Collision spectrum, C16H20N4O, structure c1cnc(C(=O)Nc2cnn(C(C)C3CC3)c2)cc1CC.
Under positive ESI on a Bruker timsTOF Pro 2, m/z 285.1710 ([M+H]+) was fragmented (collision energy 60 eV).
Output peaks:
77.0391|61% <C6H5+>;
78.0339|2% <C5H4N+>;
79.0547|55%;
106.0656|100% <C7H8N+>;
124.0762|3%;
199.0980|4% <C11H11N4+>
